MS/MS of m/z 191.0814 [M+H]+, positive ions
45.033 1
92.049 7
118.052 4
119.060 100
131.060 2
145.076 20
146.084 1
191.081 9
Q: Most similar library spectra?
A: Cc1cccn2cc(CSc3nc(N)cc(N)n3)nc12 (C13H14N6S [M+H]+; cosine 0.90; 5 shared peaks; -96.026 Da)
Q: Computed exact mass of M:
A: 190.0742
Q: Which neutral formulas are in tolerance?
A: C10H10N2O2 (-0.5 ppm), C5H11ClN6 (+4.0 ppm)
Q: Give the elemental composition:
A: C10H10N2O2
Q: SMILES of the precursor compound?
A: CC(C(=O)O)n1cnc2ccccc21
Q: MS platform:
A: Orbitrap ID-X
Q: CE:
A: 45% (normalized)
